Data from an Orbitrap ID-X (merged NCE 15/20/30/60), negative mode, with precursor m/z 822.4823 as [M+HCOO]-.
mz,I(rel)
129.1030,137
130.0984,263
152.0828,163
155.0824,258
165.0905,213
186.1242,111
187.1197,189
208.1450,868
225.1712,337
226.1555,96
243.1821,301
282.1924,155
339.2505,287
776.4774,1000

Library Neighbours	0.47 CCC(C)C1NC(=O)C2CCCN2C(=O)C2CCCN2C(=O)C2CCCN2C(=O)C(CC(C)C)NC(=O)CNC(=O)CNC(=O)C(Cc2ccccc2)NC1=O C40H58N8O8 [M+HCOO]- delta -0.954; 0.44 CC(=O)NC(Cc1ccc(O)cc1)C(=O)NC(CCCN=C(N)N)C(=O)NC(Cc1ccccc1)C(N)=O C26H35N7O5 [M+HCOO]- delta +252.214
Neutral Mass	777.4861
Formula	C36H63N11O8
Fragments	776.4774 C36H62N11O8-, 225.1712 C11H21N4O-, 208.1450 C11H18N3O-
Name	2-furoyl-LIGRLO-amide
Smiles	CCC(C)C(NC(=O)C(CC(C)C)NC(=O)c1ccco1)C(=O)NCC(=O)NC(CCCN=C(N)N)C(=O)NC(CC(C)C)C(=O)NC(CCCN)C(N)=O
